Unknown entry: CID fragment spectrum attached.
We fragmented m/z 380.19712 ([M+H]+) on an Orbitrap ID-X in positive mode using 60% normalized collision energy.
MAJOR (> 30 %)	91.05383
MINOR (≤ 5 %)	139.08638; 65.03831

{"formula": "C22H25N3O3", "smiles": "COc1ccccc1C(NC(=O)N1CCN(C2CC2)C(=O)C1)c1ccccc1"}
